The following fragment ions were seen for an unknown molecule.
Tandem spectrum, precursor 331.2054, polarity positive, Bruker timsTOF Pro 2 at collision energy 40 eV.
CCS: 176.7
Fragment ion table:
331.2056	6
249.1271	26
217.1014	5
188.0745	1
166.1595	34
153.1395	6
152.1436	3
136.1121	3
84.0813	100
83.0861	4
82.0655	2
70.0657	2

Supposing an [M+H]+ ion, M works out to 331.2054 - 1.0073 = 330.1981 Da.
Within 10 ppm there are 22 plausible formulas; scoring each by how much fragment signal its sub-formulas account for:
C14H24F2N6O +0.5 ppm, 100%
C16H30N2O3S +1.2 ppm, 100%
C17H23FN6 +3.9 ppm, 97%
Explained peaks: C16H30N2O3S ties C14H24F2N6O. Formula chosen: C16H30N2O3S (+1.2 ppm, RDBE 3).
Top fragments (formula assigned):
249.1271 C10H21N2O3S+, loss of C6H10
217.1014 C9H17N2O2S+, loss of C7H14O
166.1595 C11H20N+, loss of C5H11NO3S
153.1395 C9H17N2+, loss of C7H14O3S
152.1436 C10H18N+, loss of C6H13NO3S
136.1121 C9H14N+, loss of C7H17NO3S
84.0813 C5H10N+, loss of C11H21NO3S
83.0861 C6H11+, loss of C10H20N2O3S
Matched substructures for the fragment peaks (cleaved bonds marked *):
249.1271 *N1CCCC1CNS(=O)(=O)C1(COC)CC1
217.1014 *CC1(S(=O)(=O)NCC2CCCN2*)CC1
166.1595 *CC1CCCN1C1CCCCC1
152.1436 *C1CCCN1C1CCCCC1
Pretty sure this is COCC1(S(=O)(=O)NCC2CCCN2C2CCCCC2)CC1 - formula checks out as C16H30N2O3S.
